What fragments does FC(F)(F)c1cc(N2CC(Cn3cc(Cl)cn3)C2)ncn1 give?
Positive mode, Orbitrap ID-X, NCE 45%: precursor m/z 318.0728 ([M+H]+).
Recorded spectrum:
- 176.0430,100% <C6H5F3N3+>
- 216.0743,92% <C9H9F3N3+>
- 155.0369,29% <C7H8ClN2+>
- 115.0057,9% <C4H4ClN2+>
- 318.0726,8% <C12H12ClF3N5+>
- 196.0680,7% <C9H8F2N3+>
- 147.0790,4% <C8H9N3+>
- 141.0213,3% <C6H6ClN2+>
- 174.0476,3%
- 119.0603,3% <C7H7N2+>
- 189.0633,3%
- 143.0371,2% <C6H8ClN2+>
- 199.0477,2% <C9H6F3N2+>
